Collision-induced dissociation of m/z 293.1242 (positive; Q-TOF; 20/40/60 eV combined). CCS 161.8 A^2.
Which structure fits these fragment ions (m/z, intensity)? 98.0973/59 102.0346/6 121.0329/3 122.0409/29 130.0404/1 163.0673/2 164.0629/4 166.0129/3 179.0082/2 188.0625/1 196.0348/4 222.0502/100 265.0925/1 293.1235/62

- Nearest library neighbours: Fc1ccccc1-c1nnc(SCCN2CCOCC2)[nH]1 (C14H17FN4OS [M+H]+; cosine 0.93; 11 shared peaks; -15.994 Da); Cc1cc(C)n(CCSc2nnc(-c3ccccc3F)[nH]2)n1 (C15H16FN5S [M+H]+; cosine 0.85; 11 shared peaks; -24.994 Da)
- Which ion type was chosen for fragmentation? [M+H]+
- Provide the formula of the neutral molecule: C14H17FN4S
- Top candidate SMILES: Fc1ccccc1-c1nnc(SCCN2CCCC2)[nH]1
